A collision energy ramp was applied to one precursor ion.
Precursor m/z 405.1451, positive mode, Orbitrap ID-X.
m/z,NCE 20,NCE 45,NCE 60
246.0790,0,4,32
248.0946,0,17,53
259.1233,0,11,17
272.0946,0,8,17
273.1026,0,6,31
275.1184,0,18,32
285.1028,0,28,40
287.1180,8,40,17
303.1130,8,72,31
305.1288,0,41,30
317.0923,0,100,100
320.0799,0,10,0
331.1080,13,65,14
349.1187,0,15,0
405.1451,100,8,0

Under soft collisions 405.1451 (C23H21N2O5+) leads; under hard collisions 317.0923 (C19H13N2O3+) leads.
{"adduct": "[M+H]+", "fragments": "349.1187 C20H17N2O4+, 331.1080 C20H15N2O3+, 317.0923 C19H13N2O3+, 305.1288 C19H17N2O2+, 303.1130 C19H15N2O2+, 287.1180 C19H15N2O+, 285.1028 C19H13N2O+, 275.1184 C18H15N2O+", "formula": "C23H20N2O5", "name": "Camptothecin-20-O-propionate", "smiles": "CCC(=O)OC1(CC)C(=O)OCc2c1cc1n(c2=O)Cc2cc3ccccc3nc2-1"}
